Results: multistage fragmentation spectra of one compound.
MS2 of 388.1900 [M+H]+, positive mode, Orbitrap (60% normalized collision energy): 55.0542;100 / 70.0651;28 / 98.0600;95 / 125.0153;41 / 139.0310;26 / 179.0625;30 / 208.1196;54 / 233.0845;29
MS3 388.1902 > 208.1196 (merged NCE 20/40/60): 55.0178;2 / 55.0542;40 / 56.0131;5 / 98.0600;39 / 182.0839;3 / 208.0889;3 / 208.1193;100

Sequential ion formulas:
C20H27ClN5O+ -(C11H13Cl)-> C9H14N5O+
{"formula": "C20H26ClN5O", "smiles": "Cn1c(C(=O)N2CCCC2)nnc1N1CCC(C)(c2cccc(Cl)c2)CC1"}
